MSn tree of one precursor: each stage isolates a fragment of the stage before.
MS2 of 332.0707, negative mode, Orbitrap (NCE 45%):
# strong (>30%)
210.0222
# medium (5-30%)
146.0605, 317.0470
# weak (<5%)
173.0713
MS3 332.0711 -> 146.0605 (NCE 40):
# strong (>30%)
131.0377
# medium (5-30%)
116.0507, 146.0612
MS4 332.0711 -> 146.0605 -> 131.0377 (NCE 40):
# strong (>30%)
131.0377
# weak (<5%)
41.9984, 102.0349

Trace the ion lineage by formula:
C15H14N3O4S- -(C6H6N2O3S)-> C9H8NO- -(CH3)-> C8H5NO-
So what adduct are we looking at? [M-H]-
Provide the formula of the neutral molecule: C15H15N3O4S
Annotated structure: COc1ccc(NS(=O)(=O)c2ccc3c(c2)CC(=O)N3C)cn1
